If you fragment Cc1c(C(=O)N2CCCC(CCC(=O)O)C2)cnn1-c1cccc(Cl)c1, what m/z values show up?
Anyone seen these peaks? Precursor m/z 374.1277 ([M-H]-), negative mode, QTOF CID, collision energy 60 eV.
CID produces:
65.999 26
110.999 4 C6H4Cl-
119.024 4 C6H3N2O-
126.011 83
133.040 5 C7H5N2O-
150.009 16
155.062 9 C10H7N2-
156.102 100 C8H14NO2-
175.007 17 C9H4ClN2-
179.119 14
191.038 31 C10H8ClN2-
200.062 4
203.120 17 C12H15N2O-
217.018 32 C11H6ClN2O-
265.115 8
